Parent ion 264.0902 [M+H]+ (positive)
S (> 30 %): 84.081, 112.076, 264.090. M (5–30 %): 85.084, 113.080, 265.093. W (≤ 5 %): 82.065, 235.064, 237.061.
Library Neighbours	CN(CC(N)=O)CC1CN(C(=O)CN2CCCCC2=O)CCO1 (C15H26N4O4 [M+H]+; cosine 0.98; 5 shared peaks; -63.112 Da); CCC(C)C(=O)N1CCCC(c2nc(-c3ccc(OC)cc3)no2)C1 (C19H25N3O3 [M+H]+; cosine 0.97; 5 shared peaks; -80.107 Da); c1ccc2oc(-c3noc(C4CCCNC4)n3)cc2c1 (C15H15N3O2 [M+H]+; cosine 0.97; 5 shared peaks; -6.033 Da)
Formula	C13H14ClN3O
Groups	secondary amine, benzene ring, piperidine, aryl chloride
Smiles	Clc1ccc(-c2noc(C3CCCNC3)n2)cc1
Name	3-[3-(4-chlorophenyl)-1,2,4-oxadiazol-5-yl]piperidine
Instrument	Bruker timsTOF Pro 2
Collision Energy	20 eV
Ccs	167.0
